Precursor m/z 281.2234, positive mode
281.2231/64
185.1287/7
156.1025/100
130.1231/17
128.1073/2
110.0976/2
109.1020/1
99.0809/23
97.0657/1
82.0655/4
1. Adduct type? [M+H]+
2. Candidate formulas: C9H28N8S (+1.3 ppm), C16H28N2O2 (+3.7 ppm), C11H29ClN6 (+6.8 ppm); 6 CHNOPSFCl formulas within 10 ppm
3. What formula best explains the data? C16H28N2O2
4. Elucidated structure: CN(CC1CCOCC1)C(=O)NCC(C1CC1)C1CC1
5. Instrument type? Bruker timsTOF Pro 2
6. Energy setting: 20 eV
7. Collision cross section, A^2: 249.6
